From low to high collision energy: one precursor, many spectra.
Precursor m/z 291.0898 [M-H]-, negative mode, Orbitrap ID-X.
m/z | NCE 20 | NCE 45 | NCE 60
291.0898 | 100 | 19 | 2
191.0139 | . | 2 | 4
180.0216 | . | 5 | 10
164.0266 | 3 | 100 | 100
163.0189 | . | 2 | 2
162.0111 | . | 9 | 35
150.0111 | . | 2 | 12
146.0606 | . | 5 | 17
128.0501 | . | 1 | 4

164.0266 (C9H7ClN-) becomes the base peak at high energy, while 291.0898 (C15H16ClN2O2-) holds that role at low energy.
1. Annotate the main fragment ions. 164.0266 C9H7ClN-; 162.0111 C9H5ClN-; 150.0111 C8H5ClN-
2. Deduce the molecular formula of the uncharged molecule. C15H17ClN2O2
3. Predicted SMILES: O=C(Cc1c[nH]c2cc(Cl)ccc12)NCC1CCOC1
